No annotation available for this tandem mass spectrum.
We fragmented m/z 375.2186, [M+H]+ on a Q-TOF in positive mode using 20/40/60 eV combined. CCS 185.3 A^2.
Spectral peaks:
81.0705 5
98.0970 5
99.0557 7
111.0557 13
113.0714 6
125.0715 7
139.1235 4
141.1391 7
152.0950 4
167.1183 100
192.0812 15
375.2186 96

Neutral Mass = 374.2107
Precursor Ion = C23H27N4O+
Fragments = 192.0812 C14H10N+, 167.1183 C9H15N2O+, 141.1391 C8H17N2+, 111.0557 C5H7N2O+, 99.0557 C4H7N2O+
Formula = C23H26N4O
Rdbe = 13
Groups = tertiary amine, nitrile, urea, benzene ring, pyrrolidine
Smiles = CN1C2CCC1CN(C(=O)NCc1ccc(-c3ccccc3C#N)cc1)CC2
Name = N-({2'-cyano-[1,1'-biphenyl]-4-yl}methyl)-9-methyl-3,9-diazabicyclo[4.2.1]nonane-3-carboxamide
